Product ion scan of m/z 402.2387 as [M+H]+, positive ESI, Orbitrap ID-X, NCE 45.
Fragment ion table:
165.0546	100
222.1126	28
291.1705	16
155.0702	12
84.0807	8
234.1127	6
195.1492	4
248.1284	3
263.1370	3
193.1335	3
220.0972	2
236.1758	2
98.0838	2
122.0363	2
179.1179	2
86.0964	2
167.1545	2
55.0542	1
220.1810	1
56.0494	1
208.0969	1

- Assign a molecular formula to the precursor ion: C22H32N3O4+
- Molecular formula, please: C22H31N3O4
- Name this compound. 1-(CYCLOPROPYLMETHYL)-3-[4-(3,5-DIMETHOXYBENZOYL)-1,4-DIAZEPAN-1-YL]PYRROLIDIN-2-ONE
- Translate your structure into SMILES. COc1cc(OC)cc(C(=O)N2CCCN(C3CCN(CC4CC4)C3=O)CC2)c1
